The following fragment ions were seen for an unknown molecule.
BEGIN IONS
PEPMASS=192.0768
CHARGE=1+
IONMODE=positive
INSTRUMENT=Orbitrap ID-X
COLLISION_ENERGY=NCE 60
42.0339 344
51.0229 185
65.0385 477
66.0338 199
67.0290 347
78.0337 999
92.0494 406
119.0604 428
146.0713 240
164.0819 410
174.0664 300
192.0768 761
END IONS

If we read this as [M+H]+, the neutral should be 192.0768 - 1.0073 = 191.0695 Da.
We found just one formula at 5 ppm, C9H9N3O2, with +0.2 ppm error and RDBE 7.
Reading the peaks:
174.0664 C9H8N3O+, loss of water (H2O)
164.0819 C8H10N3O+, loss of carbon monoxide (CO)
146.0713 C8H8N3+, loss of formic acid (or H2O + CO) (CH2O2)
Portions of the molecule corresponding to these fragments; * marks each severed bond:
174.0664 *C(=O)c1cnn2c(C)cc(C)nc12
146.0713 *c1cnn2c(C)cc(C)nc12
All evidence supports C9H9N3O2 with the connectivity Cc1cc(C)n2ncc(C(=O)O)c2n1.
